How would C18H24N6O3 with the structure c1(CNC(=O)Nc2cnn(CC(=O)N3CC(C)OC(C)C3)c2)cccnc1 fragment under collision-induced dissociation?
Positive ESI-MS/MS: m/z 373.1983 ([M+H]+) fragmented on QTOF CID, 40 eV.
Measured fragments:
92.0496 / 1.00 <C6H6N+>; 96.0559 / 0.37 <C4H6N3+>; 98.0967 / 0.74 <C6H12N+>; 109.0764 / 0.53 <C6H9N2+>; 116.1071 / 0.13 <C6H14NO+>; 122.0353 / 0.54 <C5H4N3O+>; 126.0916 / 0.13 <C7H12NO+>; 128.1074 / 0.49 <C7H14NO+>; 135.0559 / 0.98 <C7H7N2O+>; 150.0666 / 0.15 <C7H8N3O+>; 187.0989 / 0.09 <C10H11N4+>; 207.0886 / 0.26 <C9H11N4O2+>; 213.0778 / 0.41 <C11H9N4O+>; 230.1042 / 0.52 <C11H12N5O+>; 239.1500 / 0.10 <C11H19N4O2+>; 247.1195 / 0.34 <C12H15N4O2+>; 265.1303 / 0.58 <C12H17N4O3+>; 298.1312 / 0.09 <C15H16N5O2+>; 356.1724 / 0.25 <C18H22N5O3+>; 373.1982 / 0.14 <C18H25N6O3+>
